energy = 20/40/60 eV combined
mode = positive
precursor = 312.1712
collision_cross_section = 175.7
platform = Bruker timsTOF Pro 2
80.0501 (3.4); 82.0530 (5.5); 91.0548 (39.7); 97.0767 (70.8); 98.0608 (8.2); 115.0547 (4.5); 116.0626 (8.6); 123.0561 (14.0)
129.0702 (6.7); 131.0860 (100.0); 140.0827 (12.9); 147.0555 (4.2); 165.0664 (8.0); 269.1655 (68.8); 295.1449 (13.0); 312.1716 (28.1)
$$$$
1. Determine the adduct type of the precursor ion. [M+H]+
2. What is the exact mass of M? 311.1634
3. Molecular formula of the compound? C18H21N3O2
4. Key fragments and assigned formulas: 269.1655 C17H21N2O+, 131.0860 C10H11+, 123.0561 C6H7N2O+, 97.0767 C5H9N2+, 91.0548 C7H7+
5. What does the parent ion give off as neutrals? CHNO (isocyanic acid) to 269.1655
6. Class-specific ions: 91.0548 = benzyl/tropylium
7. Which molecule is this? 1-methyl-4-[2-(1,2,3,4-tetrahydronaphthalen-1-yl)acetamido]-1H-pyrrole-2-carboxamide
8. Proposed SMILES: Cn1cc(NC(=O)CC2CCCc3ccccc32)cc1C(N)=O
